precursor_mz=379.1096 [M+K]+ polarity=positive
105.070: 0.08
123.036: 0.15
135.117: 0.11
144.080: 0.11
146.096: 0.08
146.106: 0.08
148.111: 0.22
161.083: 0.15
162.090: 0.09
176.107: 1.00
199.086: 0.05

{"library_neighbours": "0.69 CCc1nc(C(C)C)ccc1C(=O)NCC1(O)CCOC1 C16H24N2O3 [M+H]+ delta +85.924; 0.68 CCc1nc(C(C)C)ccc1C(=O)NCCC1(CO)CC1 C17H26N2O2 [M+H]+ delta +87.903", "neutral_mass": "340.1457", "formula": "C16H24N2O4S", "fragments": "176.107 C11H14NO+, 148.111 C10H14N+, 146.096 C10H12N+, 135.117 C10H15+, 123.036 C3H9NO2S+, 105.070 C8H9+", "rdbe": "6", "groups": "sulfonamide, morpholine", "name": "(1S,2R,4R)-6',6'-dimethyl-4'-[(1,2-oxazol-3-yl)methanesulfonyl]spiro[bicyclo[2.2.1]heptane-2,2'-morpholine]", "smiles": "CC1(C)CN(S(=O)(=O)Cc2ccon2)CC2(CC3CCC2C3)O1", "instrument": "Bruker timsTOF Pro 2", "collision_energy": "40 eV", "ccs": "189.7"}
